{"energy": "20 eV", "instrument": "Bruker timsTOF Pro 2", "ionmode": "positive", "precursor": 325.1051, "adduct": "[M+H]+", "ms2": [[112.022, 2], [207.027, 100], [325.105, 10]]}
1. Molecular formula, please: C15H20N2O2S2
2. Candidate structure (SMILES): c1(C)ccc(C(C)N(C)S(=O)(=O)c2sc(C)nc2C)cc1
3. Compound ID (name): N,2,4-trimethyl-N-[1-(4-methylphenyl)ethyl]-1,3-thiazole-5-sulfonamide
